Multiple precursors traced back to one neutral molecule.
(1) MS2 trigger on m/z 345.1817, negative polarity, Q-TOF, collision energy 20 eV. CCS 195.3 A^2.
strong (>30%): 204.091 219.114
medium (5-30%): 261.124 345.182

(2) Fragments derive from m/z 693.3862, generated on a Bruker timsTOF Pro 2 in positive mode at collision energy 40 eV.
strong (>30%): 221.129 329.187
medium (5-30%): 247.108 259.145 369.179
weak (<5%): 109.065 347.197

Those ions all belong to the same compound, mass 346.1890 from 345.1817 as [M-H]-; 346.1895 from 693.3862 as [2M+H]+.
Formula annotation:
C19H26N2O4
Interpreted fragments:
from the [M-H]- precursor, 261.124 C14H17N2O3-, 219.114 C12H15N2O2-, 204.091 C11H12N2O2-
Enter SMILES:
CN1C(=O)C(C)(C)COc2ccc(NC(=O)CC3(O)CCCC3)cc21
